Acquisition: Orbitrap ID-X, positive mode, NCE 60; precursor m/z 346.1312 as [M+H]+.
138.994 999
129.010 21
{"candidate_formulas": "C8H18ClF2N9O2 (-0.2 ppm), C9H24N5O5PS (+1.0 ppm), C18H20ClN3O2 (-1.4 ppm); 30 CHNOPSFCl formulas within 5 ppm", "formula": "C18H20ClN3O2", "groups": "amide; benzene ring; piperidine; aryl chloride", "smiles": "o1nc(C2CC2)nc1CC1CCCN(C(=O)c2ccccc2Cl)C1"}
